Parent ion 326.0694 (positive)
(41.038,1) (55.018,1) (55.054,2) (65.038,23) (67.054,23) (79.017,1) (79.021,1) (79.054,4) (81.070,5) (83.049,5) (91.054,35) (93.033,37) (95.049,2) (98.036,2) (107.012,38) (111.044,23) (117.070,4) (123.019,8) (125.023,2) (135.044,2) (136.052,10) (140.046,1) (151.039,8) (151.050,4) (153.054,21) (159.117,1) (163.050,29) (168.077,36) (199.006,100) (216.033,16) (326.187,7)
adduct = [M+H]+
candidate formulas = C14H15NO6S (+0.4 ppm), C15H8FN5O3 (+3.1 ppm), C13H10F3N5S (+3.8 ppm), C13H5F2N9 (-4.5 ppm); 40 CHNOPSFCl formulas within 5 ppm
formula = C14H15NO6S
fragments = 216.033 C8H10NO4S+; 199.006 C8H7O4S+; 111.044 C6H7O2+; 107.012 C6H3O2+; 93.033 C6H5O+; 91.054 C7H7+; 67.054 C5H7+; 65.038 C5H5+
smiles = O=C(O)C1C=CC(NS(=O)(=O)c2ccc3c(c2)OCCO3)C1
instrument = Orbitrap ID-X
collision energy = merged NCE 20/30/60
